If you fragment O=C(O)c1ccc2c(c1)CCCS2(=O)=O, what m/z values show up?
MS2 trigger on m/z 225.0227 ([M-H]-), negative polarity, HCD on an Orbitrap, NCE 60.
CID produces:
63.9620   100 <O2S->; 89.0391   4 <C7H5->; 117.0705   23 <C9H9->; 121.0289   4 <C7H5O2->; 125.0064   2 <C6H5OS->; 153.0010   8 <C7H5O2S->; 181.0322   22 <C9H9O2S->
